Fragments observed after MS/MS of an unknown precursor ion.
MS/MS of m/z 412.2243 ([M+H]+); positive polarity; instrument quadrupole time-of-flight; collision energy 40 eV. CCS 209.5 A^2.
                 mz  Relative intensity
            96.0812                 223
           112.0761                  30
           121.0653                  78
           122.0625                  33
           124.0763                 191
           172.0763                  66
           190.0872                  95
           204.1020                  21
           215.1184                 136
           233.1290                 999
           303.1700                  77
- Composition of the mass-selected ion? C23H30N3O4+
- Assign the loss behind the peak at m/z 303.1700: C6H7NO
- Neutral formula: C23H29N3O4
- Calc. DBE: 11
- List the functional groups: amide; phenol; methoxy; tertiary amine; benzene ring; piperidine
- Assigned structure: COc1cccc(CN(C)C(=O)CN2CCC(C(=O)Nc3ccccc3O)CC2)c1
